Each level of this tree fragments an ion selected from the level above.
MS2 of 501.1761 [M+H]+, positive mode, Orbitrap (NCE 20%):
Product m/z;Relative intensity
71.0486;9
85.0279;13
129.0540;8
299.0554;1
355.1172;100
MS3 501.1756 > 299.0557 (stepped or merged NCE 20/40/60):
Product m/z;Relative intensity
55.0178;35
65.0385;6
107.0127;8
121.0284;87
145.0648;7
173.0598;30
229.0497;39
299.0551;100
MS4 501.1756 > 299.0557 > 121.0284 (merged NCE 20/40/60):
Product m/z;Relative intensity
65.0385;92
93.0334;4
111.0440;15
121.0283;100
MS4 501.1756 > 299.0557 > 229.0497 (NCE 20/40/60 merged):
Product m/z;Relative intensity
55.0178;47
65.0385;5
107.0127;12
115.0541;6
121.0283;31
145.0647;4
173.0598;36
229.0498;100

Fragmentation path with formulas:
C26H29O10+ -(C10H18O4)-> C16H11O6+ -(C3H2O2)-> C13H9O4+
FORMULA	C26H28O10
NP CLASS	Shikimates and Phenylpropanoids > Flavonoids
SMILES	CC(C)=CCc1c(O)cc(O)c2c(=O)c(OC3OC(C)C(O)C(O)C3O)c(-c3ccc(O)cc3)oc12
NAME	Baohuoside II
